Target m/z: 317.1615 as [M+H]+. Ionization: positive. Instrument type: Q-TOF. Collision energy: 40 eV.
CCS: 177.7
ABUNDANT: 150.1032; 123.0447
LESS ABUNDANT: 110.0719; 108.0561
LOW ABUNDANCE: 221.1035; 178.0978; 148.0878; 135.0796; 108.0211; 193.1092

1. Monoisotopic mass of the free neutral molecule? 316.1535
2. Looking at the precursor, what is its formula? C16H21N4O3+
3. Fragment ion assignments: 221.1035 C10H13N4O2+, 150.1032 C8H12N3+, 123.0447 C7H7O2+, 110.0719 C5H8N3+, 108.0561 C5H6N3+
4. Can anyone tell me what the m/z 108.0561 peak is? C5H6N3+
5. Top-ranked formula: C16H20N4O3
6. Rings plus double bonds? 9
7. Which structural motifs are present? amide; lactam; furan; pyrazole
8. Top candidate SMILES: CCc1ccc(C(=O)NC2CCCN(c3ccn(C)n3)C2=O)o1
